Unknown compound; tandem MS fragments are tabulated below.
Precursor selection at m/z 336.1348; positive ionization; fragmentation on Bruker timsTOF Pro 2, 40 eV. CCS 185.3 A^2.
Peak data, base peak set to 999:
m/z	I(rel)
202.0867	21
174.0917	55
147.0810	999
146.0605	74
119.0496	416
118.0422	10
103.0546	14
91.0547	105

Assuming [M+H]+, what neutral mass results? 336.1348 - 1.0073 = 335.1275 Da.
formula_candidates=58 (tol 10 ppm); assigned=C19H17N3O3; error=+1.6 ppm; rdbe=13
Peak-by-peak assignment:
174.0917 C11H12NO+, loss of C8H6N2O2
146.0605 C9H8NO+, loss of C10H10N2O2
119.0496 C8H7O+, loss of C11H11N3O2
91.0547 C7H7+, loss of C12H11N3O3
The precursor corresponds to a C19H17N3O3 species with structure n1(Cc2coc(-c3ccc(OCC)cc3)n2)ccc(C)c(C#N)c1=O.
